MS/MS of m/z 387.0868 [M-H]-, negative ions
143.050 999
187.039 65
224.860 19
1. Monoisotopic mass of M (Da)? 388.0947
2. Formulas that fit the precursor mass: C16H25Cl2F2O2P (+0.9 ppm), C23H16O6 (-1.6 ppm), C16H16N6O4S (-3.3 ppm), C21H15F3O4 (+4.7 ppm); 90 CHNOPSFCl formulas within 5 ppm
3. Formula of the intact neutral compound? C23H16O6
4. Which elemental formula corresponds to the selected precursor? C23H15O6-
5. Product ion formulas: 187.039 C11H7O3-, 143.050 C10H7O-
6. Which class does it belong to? Naphthalenecarboxylic acids and derivatives
7. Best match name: Pamoic acid
8. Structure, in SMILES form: c1(O)c(C(=O)O)cc2ccccc2c1Cc1c(O)c(C(=O)O)cc2ccccc12
9. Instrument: Orbitrap ID-X
10. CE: NCE 60
